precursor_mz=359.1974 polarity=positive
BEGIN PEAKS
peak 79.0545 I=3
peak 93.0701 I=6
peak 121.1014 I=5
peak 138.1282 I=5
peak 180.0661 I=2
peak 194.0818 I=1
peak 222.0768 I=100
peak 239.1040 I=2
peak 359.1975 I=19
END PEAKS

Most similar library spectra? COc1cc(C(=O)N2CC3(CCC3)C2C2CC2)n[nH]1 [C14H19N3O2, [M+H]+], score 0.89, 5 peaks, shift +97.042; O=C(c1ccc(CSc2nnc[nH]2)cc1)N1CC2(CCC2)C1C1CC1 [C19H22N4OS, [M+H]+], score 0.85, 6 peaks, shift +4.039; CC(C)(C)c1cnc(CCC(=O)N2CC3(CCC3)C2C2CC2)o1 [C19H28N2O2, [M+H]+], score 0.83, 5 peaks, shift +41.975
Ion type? [M+H]+
Elemental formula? C20H26N2O4
Substructures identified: amide, imide
Canonical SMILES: O=C1C2C3CCC(O3)C2C(=O)N1CCC(=O)N1CC(C2CC2)C1C1CC1
Q: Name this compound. 4-[3-(2,3-dicyclopropylazetidin-1-yl)-3-oxopropyl]-10-oxa-4-azatricyclo[5.2.1.0,2,6]decane-3,5-dione
Which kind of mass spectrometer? Bruker timsTOF Pro 2
Energy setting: 20 eV
CCS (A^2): 187.1
